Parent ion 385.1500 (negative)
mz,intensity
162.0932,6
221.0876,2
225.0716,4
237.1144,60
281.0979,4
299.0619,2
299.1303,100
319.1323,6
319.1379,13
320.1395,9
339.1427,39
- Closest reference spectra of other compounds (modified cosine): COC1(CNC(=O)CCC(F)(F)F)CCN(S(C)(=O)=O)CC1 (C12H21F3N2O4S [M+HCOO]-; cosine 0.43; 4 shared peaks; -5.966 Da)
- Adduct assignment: [M+HCOO]-
- Enter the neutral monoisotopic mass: 340.1511
- Neutral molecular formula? C16H19F3N4O
- Losses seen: CH2O2 (formic acid from the adduct) to 339.1427
- In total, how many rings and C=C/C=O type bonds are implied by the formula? 8
- Structure, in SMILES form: CC(=O)Nc1c(C)ccc(NCc2nccn2CC(F)(F)F)c1C
- Which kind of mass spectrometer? Bruker timsTOF Pro 2
- Which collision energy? stepped 20/40 eV
- CCS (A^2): 186.8
